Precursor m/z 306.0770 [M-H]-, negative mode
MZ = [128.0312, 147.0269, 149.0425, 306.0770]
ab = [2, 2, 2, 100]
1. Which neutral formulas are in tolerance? C16H15F2NOS (+0.1 ppm), C10H15ClFN5O3 (-1.5 ppm), C19H14FNS (+3.8 ppm); 29 CHNOPSFCl formulas within 5 ppm
2. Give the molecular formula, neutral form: C16H15F2NOS
3. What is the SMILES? O=C(Nc1ccc(F)c(F)c1)C1(c2cccs2)CCCC1
4. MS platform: Orbitrap ID-X
5. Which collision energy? stepped or merged NCE 20/45/60
